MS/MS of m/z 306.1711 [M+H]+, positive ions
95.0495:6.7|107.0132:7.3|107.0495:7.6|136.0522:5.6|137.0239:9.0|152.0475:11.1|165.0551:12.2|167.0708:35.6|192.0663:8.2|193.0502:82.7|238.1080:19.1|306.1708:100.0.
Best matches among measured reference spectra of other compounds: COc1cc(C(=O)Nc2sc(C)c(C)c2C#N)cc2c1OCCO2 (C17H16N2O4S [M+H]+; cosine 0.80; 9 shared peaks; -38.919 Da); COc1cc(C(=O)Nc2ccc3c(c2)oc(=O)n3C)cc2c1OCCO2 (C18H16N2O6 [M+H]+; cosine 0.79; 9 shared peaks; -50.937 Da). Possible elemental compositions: C10H20F5N5 (-0.2 ppm), C15H28FNS2 (-2.9 ppm), C17H23NO4 (+3.7 ppm), C12H21F2N5O2 (-8.2 ppm), C10H20FN7O3 (+8.7 ppm); 19 CHNOPSFCl formulas within 10 ppm. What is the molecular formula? C17H23NO4. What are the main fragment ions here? 238.1080 C12H16NO4+; 193.0502 C10H9O4+; 167.0708 C9H11O3+; 165.0551 C9H9O3+; 137.0239 C7H5O3+. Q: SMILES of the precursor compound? CCN(C(=O)c1cc(OC)c2c(c1)OCCO2)C1CCCC1. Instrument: Bruker timsTOF Pro 2. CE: 20/40/60 eV combined. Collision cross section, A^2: 174.3.
